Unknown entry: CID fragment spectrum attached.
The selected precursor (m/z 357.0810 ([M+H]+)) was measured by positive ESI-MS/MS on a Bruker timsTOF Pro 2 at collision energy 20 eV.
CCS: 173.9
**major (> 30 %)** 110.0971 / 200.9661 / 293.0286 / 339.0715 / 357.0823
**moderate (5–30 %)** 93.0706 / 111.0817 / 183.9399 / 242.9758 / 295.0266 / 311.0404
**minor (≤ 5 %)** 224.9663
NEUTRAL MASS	356.0736
PRECURSOR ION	C15H22BrN2O3+
FORMULA	C15H21BrN2O3
NAME	5-bromo-N-[3-ethoxy-1-(hydroxymethyl)-2,2-dimethylcyclobutyl]pyridine-2-carboxamide
SMILES	CCOC1CC(CO)(NC(=O)c2ccc(Br)cn2)C1(C)C
